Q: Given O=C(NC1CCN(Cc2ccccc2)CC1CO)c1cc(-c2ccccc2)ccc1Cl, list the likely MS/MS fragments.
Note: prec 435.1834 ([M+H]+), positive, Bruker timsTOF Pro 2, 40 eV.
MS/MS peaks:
91.054, 100 <C7H7+>; 96.081, 6 <C6H10N+>; 112.076, 7 <C6H10NO+>; 120.081, 3 <C8H10N+>; 134.097, 17 <C9H12N+>; 186.128, 3 <C13H16N+>; 204.139, 42 <C13H18NO+>; 215.026, 27 <C13H8ClO+>; 298.099, 6 <C18H17ClNO+>; 328.110, 3 <C19H19ClNO2+>; 435.185, 8 <C26H28ClN2O2+>
